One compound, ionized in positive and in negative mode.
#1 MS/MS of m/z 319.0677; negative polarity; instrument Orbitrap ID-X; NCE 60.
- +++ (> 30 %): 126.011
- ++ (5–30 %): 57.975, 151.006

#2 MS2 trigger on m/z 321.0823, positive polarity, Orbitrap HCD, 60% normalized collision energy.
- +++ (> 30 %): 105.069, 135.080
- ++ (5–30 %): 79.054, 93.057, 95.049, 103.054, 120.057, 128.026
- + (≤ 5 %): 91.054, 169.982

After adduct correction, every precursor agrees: 320.0750 from 319.0677 as [M-H]-, 320.0750 from 321.0823 as [M+H]+.
1. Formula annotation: C16H17ClN2OS
2. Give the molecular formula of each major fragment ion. from the [M-H]- precursor, 57.975 CNS-
3. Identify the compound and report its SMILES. COc1ccc(CCNC(=S)Nc2cccc(Cl)c2)cc1
4. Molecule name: 1-(3-chlorophenyl)-3-[2-(4-methoxyphenyl)ethyl]thiourea
